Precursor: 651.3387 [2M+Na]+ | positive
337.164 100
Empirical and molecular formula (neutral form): C17H22N4O2
MS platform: Bruker timsTOF Pro 2
CE: 20 eV
Collision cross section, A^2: 254.1
